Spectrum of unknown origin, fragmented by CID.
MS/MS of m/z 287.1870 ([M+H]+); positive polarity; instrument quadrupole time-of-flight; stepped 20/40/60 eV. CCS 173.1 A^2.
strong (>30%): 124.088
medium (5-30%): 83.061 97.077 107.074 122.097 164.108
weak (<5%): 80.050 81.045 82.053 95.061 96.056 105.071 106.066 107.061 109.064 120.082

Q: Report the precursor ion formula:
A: C16H23N4O+
Q: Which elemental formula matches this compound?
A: C16H22N4O
Q: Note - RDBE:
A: 8
Q: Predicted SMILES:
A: c1c(NC(C)CC(=O)Nc2ccc(C)cc2C)cnn1C
